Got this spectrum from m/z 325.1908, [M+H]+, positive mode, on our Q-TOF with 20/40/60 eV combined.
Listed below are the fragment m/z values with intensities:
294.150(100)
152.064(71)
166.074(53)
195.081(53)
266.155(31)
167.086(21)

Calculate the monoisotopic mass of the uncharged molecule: 324.1838
Precursor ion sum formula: C20H25N2O2+
Which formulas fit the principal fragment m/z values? 294.150 C19H20NO2+; 266.155 C18H20NO+; 195.081 C14H11O+; 167.086 C13H11+; 152.064 C12H8+
How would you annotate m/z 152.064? C12H8+
Suggest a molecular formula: C20H24N2O2
Total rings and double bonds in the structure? 10
Proposed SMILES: CNC(=O)C(C)(C)CNC(=O)c1ccccc1-c1ccccc1C
